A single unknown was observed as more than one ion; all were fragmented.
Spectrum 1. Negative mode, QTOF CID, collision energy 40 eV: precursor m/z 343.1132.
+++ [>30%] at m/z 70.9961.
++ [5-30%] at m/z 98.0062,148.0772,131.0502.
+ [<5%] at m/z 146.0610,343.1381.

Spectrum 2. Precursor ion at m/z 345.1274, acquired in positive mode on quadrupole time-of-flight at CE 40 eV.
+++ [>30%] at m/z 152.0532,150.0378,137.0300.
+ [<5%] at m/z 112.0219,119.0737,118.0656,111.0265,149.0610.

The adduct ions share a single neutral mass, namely 344.1205 from 343.1132 as [M-H]-; 344.1201 from 345.1274 as [M+H]+.
- Give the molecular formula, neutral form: C18H20N2O3S
- Major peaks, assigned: from the [M+H]+ precursor, 152.0532 C8H10NS+; 150.0378 C8H8NS+; 137.0300 C7H7NS+; 119.0737 C8H9N+; 112.0219 C5H6NS+
- Propose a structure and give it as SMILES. Cc1csc(C(NC(=O)CCc2ccc(C(=O)O)cc2)C2CC2)n1
